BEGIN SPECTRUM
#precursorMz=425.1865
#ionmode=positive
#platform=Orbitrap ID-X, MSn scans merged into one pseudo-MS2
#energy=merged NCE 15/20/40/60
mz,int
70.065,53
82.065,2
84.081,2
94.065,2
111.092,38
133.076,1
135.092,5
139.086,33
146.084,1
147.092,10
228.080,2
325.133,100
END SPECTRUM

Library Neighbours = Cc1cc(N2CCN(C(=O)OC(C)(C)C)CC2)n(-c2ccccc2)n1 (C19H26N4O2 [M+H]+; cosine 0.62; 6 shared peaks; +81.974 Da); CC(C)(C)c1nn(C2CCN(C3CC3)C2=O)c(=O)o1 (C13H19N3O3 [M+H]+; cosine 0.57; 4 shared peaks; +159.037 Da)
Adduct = [M+H]+
Neutral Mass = 424.1780
Candidate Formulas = C11H30ClFN8O4S (+2.1 ppm), C19H28N4O5S (+2.8 ppm), C21H25N6O2P (+3.7 ppm), C18H31Cl2FN4O2 (-3.7 ppm), C14H29ClN8O3S (+4.8 ppm); 75 CHNOPSFCl formulas within 5 ppm
Formula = C19H28N4O5S
Diagnostic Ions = 70.065 = pyrrolinium (proline/pyrrolidine immonium)
Smiles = CN1c2ccccc2N(CCNC(=O)C2CCCN2C(=O)OC(C)(C)C)S1(=O)=O
